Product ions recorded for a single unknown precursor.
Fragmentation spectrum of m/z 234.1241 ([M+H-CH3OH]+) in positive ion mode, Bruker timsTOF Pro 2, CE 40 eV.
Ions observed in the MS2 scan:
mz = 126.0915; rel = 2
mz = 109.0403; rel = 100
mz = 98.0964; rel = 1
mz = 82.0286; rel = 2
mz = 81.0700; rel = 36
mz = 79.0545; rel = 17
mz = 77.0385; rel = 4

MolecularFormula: C13H19N3O3
Predicted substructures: ester, amide, methoxy, pyrazole
SMILES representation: COC(=O)C1CCCCC1NC(=O)c1cn[nH]c1C
